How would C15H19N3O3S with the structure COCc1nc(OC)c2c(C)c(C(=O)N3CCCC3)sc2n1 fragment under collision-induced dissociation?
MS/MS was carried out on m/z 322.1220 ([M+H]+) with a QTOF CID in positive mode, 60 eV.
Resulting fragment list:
  peak_mz Rel. Int.
===================
 119.0609       120
 122.0068       161
 123.0150       132
 124.0220       154
 136.0226       270
 149.0176       279
 152.0172       481
 163.0333       999
 177.0124       508
 191.0274       171
 192.0350       120
 193.0435       308
 220.0311       134
CCS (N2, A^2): 177.4
